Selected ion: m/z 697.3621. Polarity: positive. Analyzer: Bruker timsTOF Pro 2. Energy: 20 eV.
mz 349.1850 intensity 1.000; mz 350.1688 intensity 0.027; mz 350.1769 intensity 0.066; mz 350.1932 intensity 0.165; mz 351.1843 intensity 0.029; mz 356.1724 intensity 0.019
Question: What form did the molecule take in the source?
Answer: [2M+H]+
Question: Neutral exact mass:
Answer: 348.1762
Question: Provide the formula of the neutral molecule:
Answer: C18H22F2N4O
